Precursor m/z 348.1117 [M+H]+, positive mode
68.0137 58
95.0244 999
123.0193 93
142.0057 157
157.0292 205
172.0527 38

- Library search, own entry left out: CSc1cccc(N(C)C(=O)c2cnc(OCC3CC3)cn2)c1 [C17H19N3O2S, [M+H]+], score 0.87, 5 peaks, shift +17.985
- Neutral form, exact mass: 347.1037
- Composition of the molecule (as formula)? C17H18ClN3O3
- Parent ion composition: C17H19ClN3O3+
- Which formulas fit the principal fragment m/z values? 172.0527 C8H11ClNO+; 123.0193 C5H3N2O2+; 95.0244 C4H3N2O+
- Suggested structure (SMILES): COc1ccc(Cl)cc1N(C)C(=O)c1cnc(OCC2CC2)cn1
- MS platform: Bruker timsTOF Pro 2
- Energy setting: 60 eV
- Collision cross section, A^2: 182.2
